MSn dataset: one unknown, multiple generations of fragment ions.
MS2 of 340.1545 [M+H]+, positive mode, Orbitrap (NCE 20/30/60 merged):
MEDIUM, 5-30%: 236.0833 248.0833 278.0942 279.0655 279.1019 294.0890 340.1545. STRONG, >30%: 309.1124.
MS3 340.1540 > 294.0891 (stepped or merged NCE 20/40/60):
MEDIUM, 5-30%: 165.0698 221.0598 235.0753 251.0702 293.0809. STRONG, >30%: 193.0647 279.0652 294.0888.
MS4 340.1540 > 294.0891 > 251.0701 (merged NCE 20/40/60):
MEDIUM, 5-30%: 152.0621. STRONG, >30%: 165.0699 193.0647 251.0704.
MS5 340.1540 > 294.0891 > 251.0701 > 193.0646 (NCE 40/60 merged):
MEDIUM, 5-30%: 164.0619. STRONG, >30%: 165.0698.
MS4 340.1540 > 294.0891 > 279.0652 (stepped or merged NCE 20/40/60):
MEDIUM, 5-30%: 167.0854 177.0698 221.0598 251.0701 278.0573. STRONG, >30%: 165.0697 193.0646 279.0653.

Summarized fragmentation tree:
C20H22NO4+ -(C2H8N)-> C18H14O4+ -(C2H3O)-> C16H11O3+ -(C2H2O2)-> C14H9O+
C20H22NO4+ -(C2H8N)-> C18H14O4+ -(CH3)-> C17H11O4+
1. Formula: C20H21NO4
2. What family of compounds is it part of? Alkaloids and derivatives > Aporphines
3. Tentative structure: COc1ccc2c(c1OC)CC1c3c(cc4c(c3-2)OCO4)CCN1C
4. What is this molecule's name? Crebanine
5. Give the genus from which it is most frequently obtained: Stephania
